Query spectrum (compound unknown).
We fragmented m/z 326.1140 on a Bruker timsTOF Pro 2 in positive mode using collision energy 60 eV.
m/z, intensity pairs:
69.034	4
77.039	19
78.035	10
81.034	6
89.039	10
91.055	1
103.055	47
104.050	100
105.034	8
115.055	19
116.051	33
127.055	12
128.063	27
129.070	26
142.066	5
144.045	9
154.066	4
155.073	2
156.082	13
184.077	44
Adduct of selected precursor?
[M+H]+
Neutral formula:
C17H15N3O4
SMILES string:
Cc1nonc1COC(=O)c1nc(-c2ccccc2)oc1C1CC1
